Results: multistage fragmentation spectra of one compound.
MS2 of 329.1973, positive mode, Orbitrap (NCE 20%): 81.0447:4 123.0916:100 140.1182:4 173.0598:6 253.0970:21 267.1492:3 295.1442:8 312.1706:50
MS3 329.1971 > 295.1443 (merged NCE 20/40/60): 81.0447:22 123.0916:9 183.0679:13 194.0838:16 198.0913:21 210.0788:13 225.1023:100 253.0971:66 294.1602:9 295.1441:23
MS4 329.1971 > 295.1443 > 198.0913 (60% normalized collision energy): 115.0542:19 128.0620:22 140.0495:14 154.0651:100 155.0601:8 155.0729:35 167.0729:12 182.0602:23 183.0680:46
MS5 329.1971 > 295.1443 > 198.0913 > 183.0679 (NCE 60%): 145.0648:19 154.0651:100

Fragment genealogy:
C18H25N4O2+ -(H6N2)-> C18H19N2O2+
{"adduct": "[M+H]+", "formula": "C18H24N4O2", "smiles": "COc1cccc2c1CCC2(N)C(=O)NCc1ccn(C(C)C)n1"}
